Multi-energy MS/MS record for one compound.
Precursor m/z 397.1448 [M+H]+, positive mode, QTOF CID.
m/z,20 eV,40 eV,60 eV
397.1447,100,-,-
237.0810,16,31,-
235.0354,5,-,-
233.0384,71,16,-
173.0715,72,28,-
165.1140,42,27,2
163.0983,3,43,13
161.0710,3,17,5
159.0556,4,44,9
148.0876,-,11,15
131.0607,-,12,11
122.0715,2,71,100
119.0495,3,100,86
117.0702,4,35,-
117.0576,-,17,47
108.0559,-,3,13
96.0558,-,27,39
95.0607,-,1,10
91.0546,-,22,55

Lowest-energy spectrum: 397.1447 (C19H21N6O2S+) on top. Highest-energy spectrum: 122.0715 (C6H8N3+) on top.
Formula	C19H20N6O2S
Smiles	Cc1ccc(-c2nnc(SCC(=O)N3CCN(c4ncccn4)CC3)o2)cc1
